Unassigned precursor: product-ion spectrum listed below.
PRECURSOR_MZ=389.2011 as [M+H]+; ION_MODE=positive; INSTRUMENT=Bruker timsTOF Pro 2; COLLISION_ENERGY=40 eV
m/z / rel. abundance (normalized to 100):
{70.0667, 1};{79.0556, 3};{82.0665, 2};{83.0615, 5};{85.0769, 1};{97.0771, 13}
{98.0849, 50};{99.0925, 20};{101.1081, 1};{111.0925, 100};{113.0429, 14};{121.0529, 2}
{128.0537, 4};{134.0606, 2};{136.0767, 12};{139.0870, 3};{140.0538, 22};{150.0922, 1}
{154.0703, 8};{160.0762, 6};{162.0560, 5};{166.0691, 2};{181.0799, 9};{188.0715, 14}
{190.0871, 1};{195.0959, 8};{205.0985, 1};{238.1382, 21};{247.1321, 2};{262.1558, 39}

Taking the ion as [M+H]+, the neutral mass is 389.2011 - 1.0073 = 388.1938 Da.
Accurate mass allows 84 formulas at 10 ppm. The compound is C20H28N4O2S (+1.4 ppm, 9 rings plus double bonds).
Interpreting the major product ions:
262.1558 C14H20N3O2+, loss of C6H9NS
238.1382 C12H20N3S+, loss of C8H9NO2
188.0715 C11H10NO2+, loss of C9H19N3S
140.0538 C7H10NS+, loss of C13H19N3O2
111.0925 C6H11N2+, loss of C14H18N2O2S
99.0925 C5H11N2+, loss of C15H18N2O2S
98.0849 C5H10N2+, loss of C15H19N2O2S
Likely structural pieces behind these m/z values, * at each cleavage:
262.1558 *CN1CCN(CC(=O)Nc2ccccc2OC)CC1
238.1382 *CN1CCN(Cc2ncc(C(C)C)s2)CC1
140.0538 *Cc1ncc(C(C)C)s1
111.0925 *CN1CCN(C*)CC1
ID: COc1ccccc1NC(=O)CN1CCN(Cc2ncc(C(C)C)s2)CC1  FORMULA: C20H28N4O2S
